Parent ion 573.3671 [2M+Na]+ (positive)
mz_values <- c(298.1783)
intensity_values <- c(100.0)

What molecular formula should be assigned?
C17H25NO2
MS2 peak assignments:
298.1783 C17H25NNaO2+
Instrument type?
Bruker timsTOF Pro 2
Which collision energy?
40 eV
Collision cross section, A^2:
245.1
